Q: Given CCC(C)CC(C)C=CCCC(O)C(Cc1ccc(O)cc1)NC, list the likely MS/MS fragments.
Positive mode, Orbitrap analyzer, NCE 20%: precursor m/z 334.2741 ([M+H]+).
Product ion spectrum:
| Mass | RA |
| ----- | ----- |
| 334.274 | 1.000 |
| 107.049 | 0.273 |
| 316.264 | 0.193 |
| 210.221 | 0.021 |
